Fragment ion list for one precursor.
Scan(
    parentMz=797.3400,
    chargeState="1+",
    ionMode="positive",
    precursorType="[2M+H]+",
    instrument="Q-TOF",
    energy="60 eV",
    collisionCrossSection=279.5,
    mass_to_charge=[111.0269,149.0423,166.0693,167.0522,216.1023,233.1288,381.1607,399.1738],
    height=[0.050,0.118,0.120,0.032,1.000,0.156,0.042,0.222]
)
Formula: C22H26N2O3S
Smiles: CC1(CNC(=O)c2ccc(CN3CCCCC3=O)cc2)OCCc2sccc21
